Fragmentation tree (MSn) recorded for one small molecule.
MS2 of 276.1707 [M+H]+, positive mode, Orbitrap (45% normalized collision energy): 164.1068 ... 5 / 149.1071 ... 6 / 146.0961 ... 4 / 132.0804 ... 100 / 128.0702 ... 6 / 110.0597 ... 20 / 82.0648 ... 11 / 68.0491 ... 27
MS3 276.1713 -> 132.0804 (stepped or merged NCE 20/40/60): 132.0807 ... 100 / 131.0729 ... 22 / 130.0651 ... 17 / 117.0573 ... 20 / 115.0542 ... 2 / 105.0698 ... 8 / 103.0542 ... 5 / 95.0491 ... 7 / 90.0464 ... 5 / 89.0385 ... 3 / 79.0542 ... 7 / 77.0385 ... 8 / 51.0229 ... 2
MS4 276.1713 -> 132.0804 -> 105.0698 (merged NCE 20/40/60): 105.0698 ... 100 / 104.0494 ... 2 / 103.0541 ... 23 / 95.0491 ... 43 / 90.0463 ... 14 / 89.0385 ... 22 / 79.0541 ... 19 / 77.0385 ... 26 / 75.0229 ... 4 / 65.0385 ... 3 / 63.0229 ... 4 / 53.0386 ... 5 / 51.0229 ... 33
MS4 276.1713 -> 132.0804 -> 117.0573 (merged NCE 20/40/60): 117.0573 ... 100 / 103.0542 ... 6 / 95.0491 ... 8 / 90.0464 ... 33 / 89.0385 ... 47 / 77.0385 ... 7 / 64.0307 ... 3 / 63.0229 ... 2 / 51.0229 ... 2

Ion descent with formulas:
C15H22N3O2+ -(C6H12N2O2)-> C9H10N+ -(CHN)-> C8H9+
C15H22N3O2+ -(C6H12N2O2)-> C9H10N+ -(CH3)-> C8H7N+
{"formula": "C15H21N3O2", "smiles": "C1(O)CNCC1CC(=O)NCc1cncc2c1CCC2"}
